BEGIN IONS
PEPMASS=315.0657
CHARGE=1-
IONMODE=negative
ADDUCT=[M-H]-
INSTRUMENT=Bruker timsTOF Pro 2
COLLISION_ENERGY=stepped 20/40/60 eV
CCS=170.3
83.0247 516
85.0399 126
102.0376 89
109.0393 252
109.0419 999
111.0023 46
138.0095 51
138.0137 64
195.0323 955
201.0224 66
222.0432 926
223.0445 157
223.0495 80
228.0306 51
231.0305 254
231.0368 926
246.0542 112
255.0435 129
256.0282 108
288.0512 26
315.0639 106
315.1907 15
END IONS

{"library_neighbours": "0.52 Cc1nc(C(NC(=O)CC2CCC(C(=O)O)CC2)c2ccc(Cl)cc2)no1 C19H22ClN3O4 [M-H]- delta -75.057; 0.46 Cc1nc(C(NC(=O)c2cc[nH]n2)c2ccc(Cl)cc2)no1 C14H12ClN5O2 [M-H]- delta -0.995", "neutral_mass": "316.0727", "formula": "C15H13ClN4O2", "smiles": "Cc1nc(C(NC(=O)c2ccc[nH]2)c2ccc(Cl)cc2)no1"}
